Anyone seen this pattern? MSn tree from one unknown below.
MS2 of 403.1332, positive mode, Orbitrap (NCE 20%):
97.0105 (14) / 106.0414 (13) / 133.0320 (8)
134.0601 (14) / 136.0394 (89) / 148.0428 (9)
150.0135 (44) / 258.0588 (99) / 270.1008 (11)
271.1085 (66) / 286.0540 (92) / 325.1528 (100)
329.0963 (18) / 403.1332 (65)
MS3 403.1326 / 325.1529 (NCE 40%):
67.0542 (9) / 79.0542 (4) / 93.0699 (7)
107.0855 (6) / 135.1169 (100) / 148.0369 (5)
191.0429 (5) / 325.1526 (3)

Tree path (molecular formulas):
C20H23N2O5S+, minus CH2O2S gives C19H21N2O3+
Precursor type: [M+H]+. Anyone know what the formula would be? C20H22N2O5S. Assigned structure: CCOC(=O)C1CSC(Cc2ccc(OCc3ccc([N+](=O)[O-])cc3)cc2)N1.
